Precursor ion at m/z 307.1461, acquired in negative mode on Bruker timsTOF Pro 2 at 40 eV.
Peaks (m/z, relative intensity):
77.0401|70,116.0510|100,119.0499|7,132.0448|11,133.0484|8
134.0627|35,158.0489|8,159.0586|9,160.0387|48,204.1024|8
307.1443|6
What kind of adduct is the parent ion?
[M-H]-
Assigned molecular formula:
C19H20N2O2
What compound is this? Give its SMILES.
c1cccc(C(=O)NCC(=O)NC(c2ccccc2)C2CC2)c1
